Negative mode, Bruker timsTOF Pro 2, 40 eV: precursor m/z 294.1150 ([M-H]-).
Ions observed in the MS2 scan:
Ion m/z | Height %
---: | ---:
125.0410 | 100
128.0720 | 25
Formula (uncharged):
C15H18FNO4
Top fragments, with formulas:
128.0720 C6H10NO2-, 125.0410 C7H6FO-
Enter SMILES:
Cc1ccc(F)c(OCC(=O)N2CCC(C(=O)O)CC2)c1
